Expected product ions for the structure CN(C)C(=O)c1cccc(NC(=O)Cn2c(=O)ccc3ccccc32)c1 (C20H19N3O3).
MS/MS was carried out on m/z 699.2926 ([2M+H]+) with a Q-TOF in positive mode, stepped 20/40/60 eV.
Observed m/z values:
<pre>
[186.056, 100]
[350.150, 57]
[158.061, 17]
[174.103, 16]
</pre>
Ion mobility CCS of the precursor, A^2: 259.3
